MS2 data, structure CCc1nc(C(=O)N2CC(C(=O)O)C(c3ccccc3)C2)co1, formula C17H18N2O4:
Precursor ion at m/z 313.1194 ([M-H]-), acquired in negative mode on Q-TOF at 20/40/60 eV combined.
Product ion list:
# S 30-100%
117.0705	139.0511	313.1201
# M 5-30%
269.1305
# W 0-5%
115.0551
CCS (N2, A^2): 183.2
